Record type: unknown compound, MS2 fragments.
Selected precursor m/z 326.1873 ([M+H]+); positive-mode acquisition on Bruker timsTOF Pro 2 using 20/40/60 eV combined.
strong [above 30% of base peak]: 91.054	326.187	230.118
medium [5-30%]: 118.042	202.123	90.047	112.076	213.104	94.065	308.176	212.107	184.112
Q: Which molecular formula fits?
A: C19H23N3O2
Q: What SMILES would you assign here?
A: Cc1cc(C)n(Cc2ccc(C(=O)N3CC(O)C4(CC4)C3)cc2)n1
